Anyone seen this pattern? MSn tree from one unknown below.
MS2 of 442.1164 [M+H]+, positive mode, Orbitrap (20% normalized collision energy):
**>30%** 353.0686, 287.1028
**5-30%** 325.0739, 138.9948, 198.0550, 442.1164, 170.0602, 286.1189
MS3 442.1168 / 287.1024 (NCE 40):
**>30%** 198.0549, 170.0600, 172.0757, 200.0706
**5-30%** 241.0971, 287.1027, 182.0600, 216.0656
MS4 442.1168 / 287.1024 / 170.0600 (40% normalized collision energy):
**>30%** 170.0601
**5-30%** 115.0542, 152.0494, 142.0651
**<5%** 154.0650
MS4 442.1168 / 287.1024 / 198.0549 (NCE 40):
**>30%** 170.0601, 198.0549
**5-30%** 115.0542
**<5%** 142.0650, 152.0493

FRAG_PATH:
C22H21ClN3O5+, minus C7H6ClNO gives C15H15N2O4+, minus C4H7NO3 gives C11H8NO+
C22H21ClN3O5+, minus C7H6ClNO gives C15H15N2O4+, minus C3H7NO2 gives C12H8NO2+
Formula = C22H20ClN3O5
Smiles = CC(NC(=O)C(Cc1cc(=O)[nH]c2ccccc12)NC(=O)c1ccc(Cl)cc1)C(=O)O
